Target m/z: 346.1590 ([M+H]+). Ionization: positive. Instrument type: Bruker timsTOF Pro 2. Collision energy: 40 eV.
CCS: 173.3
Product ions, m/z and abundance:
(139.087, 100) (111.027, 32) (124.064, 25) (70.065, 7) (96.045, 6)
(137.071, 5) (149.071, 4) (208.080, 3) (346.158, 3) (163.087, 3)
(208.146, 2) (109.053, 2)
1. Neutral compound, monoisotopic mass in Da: 345.1511
2. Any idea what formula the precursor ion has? C18H24N3O2S+
3. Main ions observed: 139.087 C7H11N2O+, 124.064 C6H8N2O+, 111.027 C6H7S+
4. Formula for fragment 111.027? C6H7S+
5. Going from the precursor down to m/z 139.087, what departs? C11H13NOS
6. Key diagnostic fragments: 70.065 = pyrrolinium (proline/pyrrolidine immonium)
7. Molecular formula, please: C18H23N3O2S
8. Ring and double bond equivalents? 9
9. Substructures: amide, pyridine, pyrrolidine, thiophene
10. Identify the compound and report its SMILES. CC(C(=O)N1CCC(Oc2cccnc2N(C)C)C1)c1cccs1
